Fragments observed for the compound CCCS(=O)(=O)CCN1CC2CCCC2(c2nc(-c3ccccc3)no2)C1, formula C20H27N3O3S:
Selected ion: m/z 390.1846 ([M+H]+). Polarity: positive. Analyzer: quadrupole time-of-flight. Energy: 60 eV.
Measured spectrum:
Tall, > 30 %: 108.0810 [C7H10N+],131.0608 [C8H7N2+],136.1123 [C9H14N+],122.0968 [C8H12N+],81.0696 [C6H9+]
Medium, 5–30 %: 80.0496,77.0383 [C6H5+],79.0539 [C6H7+],94.0661,110.0959 [C7H12N+],67.0540 [C5H7+],93.0700 [C7H9+],91.0545 [C7H7+],95.0855 [C7H11+],104.0495,145.0397 [C8H5N2O+]
Collision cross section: 191.6
